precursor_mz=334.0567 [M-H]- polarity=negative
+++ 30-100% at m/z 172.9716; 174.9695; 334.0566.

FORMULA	C15H18BrN3O
SMILES	Cc1ccc(NC(=O)CCn2nc(C)c(Br)c2C)cc1
NAME	3-(4-bromo-3,5-dimethyl-1H-pyrazol-1-yl)-N-(4-methylphenyl)propanamide
INSTRUMENT	Bruker timsTOF Pro 2
COLLISION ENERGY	20 eV
CCS	177.4
